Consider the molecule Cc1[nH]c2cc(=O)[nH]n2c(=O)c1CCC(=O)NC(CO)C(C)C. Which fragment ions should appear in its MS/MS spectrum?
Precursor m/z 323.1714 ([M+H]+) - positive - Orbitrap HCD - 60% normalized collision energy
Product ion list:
strong (30-100%) | 178.0612
medium (5-30%) | 122.0601 150.0549 164.0819 192.0768
weak (0-5%) | 69.0698 70.0287 94.0651 124.0506 191.0929 219.0879
